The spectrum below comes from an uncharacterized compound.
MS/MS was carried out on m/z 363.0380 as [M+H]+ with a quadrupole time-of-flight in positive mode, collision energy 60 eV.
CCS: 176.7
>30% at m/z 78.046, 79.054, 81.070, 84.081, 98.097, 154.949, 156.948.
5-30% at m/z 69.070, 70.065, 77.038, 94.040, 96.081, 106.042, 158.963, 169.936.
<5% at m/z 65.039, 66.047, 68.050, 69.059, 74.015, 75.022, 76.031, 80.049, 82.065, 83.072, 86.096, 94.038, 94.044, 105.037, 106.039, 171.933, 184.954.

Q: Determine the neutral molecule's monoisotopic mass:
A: 362.0300
Q: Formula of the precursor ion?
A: C13H20BrN2O3S+
Q: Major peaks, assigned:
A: 154.949 C6H4Br+; 98.097 C6H12N+; 84.081 C5H10N+
Q: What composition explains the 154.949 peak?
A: C6H4Br+
Q: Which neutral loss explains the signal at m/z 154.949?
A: C7H16N2O3S
Q: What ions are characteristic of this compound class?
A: 84.081 = tetrahydropyridinium (piperidine type); 77.038 = phenyl
Q: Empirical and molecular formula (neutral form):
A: C13H19BrN2O3S
Q: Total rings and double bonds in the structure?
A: 5
Q: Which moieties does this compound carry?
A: methoxy, secondary amine, sulfonamide, benzene ring, piperidine, aryl bromide
Q: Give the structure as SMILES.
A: COc1ccc(Br)cc1S(=O)(=O)NCC1CCCCN1
